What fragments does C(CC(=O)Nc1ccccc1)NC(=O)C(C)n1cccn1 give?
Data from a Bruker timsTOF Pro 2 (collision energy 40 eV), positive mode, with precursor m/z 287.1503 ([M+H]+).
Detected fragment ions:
high [above 30% of base peak]	95.0608 [C5H7N2+]
mid [5-30%]	130.0657 [C9H8N+]	140.0823 [C6H10N3O+]	152.0825 [C7H10N3O+]
low [below 5%]	94.0653 [C6H8N+]	123.0557 [C6H7N2O+]	126.0555 [C6H8NO2+]	148.0758 [C9H10NO+]
CCS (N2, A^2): 158.9
